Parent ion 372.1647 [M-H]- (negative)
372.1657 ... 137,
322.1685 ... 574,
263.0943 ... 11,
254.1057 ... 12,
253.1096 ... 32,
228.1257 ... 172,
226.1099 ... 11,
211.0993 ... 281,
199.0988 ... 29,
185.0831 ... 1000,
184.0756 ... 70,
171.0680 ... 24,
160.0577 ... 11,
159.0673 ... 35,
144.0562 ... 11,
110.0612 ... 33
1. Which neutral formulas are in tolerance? C15H33Cl2N3OS (-0.4 ppm), C19H21F2N5O (+1.5 ppm), C16H27F4NO2S (+5.7 ppm); 66 CHNOPSFCl formulas within 10 ppm
2. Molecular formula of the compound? C19H21F2N5O
3. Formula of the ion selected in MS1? C19H20F2N5O-
4. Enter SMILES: O=C(N1CCN(c2cc(-c3cccnc3)n[nH]2)CC1)C12CCCC1C2(F)F
5. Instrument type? Bruker timsTOF Pro 2
6. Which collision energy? 40 eV
7. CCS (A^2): 195.4
